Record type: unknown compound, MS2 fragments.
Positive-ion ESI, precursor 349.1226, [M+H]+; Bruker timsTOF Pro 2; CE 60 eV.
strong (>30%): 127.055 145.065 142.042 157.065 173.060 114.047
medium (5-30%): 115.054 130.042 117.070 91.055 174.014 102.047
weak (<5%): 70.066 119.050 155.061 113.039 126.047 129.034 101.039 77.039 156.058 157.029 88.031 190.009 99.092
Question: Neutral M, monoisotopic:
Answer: 348.1144
Question: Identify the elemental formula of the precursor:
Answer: C17H21N2O4S+
Question: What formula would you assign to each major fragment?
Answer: 174.014 C10H6OS+, 157.065 C11H9O+, 145.065 C10H9O+, 142.042 C10H6O+, 127.055 C10H7+, 117.070 C9H9+, 115.054 C9H7+, 114.047 C9H6+
Question: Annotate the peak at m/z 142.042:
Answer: C10H6O+
Question: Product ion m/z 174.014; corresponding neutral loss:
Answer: C7H15N2O3
Question: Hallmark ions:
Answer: 77.039 = phenyl
Question: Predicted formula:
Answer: C17H20N2O4S
Question: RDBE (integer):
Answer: 9
Question: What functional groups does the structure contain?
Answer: lactam, methoxy, sulfonamide, benzene ring, piperazine
Question: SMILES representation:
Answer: S(=O)(=O)(c1ccc(OC)c2ccccc12)N1CCNC(=O)C1CC
